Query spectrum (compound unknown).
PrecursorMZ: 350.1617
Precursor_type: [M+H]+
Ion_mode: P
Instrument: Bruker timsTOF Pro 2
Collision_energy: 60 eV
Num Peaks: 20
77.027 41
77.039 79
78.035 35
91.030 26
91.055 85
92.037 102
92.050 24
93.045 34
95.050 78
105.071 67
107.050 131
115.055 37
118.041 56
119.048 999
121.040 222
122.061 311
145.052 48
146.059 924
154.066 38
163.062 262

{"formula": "C19H19N5O2", "smiles": "O=C(NCc1ccccc1OCC1CC1)c1ccnc(-n2cncn2)c1"}
